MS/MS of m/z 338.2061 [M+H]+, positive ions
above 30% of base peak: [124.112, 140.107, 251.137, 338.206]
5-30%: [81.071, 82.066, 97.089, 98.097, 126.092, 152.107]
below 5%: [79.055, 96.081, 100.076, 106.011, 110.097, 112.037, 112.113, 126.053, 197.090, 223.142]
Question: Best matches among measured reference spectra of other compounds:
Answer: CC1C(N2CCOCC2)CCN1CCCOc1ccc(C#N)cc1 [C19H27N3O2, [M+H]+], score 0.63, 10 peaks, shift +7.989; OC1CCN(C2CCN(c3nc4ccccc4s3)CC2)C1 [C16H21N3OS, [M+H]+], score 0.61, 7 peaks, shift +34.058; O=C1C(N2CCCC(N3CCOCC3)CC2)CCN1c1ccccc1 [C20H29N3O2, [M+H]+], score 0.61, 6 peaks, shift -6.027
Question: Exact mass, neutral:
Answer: 337.1977
Question: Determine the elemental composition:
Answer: C15H26F3N3O2
Question: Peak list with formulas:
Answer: 251.137 C11H18F3N2O+, 140.107 C8H14NO+, 124.112 C8H14N+
Question: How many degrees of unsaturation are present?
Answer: 3
Question: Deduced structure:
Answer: C1COCCN1CC1CCCCN1C(C)C(=O)NCC(F)(F)F
Question: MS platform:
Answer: Bruker timsTOF Pro 2
Question: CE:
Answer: 20/40/60 eV combined
Question: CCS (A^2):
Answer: 172.9
